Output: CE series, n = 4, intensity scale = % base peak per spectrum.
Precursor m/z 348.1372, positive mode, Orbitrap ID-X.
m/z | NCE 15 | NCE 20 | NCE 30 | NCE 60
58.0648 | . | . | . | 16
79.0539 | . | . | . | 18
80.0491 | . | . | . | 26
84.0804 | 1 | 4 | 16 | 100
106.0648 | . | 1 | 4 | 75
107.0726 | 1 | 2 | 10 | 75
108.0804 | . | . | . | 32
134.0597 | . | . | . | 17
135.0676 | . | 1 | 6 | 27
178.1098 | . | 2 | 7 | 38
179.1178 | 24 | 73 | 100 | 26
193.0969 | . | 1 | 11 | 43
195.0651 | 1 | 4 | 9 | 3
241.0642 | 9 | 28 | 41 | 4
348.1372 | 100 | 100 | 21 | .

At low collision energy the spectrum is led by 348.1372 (C17H22N3O3S+); at high energy, 84.0804 (C5H10N+) takes over.
{"adduct": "[M+H]+", "fragments": "241.0642 C10H13N2O3S+, 179.1178 C10H15N2O+, 178.1098 C10H14N2O+, 135.0676 C8H9NO+, 134.0597 C8H8NO+, 108.0804 C7H10N+, 107.0726 C7H9N+, 106.0648 C7H8N+", "formula": "C17H21N3O3S", "name": "2-ETHYL-N-(3-METHYLPHENYL)-1-OXO-1H,2H,3H,4H,5H-PYRROLO[1,2-A][1,4]DIAZEPINE-8-SULFONAMIDE", "smiles": "C1CCN(CC)C(=O)c2cc(S(=O)(=O)Nc3cccc(C)c3)cn21"}
